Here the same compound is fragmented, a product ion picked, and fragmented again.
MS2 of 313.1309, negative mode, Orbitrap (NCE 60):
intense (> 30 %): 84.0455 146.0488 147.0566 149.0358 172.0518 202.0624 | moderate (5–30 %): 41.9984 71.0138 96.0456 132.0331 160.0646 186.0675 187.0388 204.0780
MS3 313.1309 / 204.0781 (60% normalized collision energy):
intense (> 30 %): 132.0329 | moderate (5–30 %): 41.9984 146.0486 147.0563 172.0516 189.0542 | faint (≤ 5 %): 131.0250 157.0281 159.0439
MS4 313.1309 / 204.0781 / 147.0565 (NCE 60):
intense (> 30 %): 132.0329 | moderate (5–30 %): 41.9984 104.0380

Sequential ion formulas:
C16H17N4O3-, minus C6H7NO gives C10H10N3O2-, minus C2H3NO gives C8H7N2O-
{"adduct": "[M-H]-", "formula": "C16H18N4O3", "smiles": "CCc1nocc1CN(C)C(=O)c1ccc2[nH]c(=O)n(C)c2c1"}
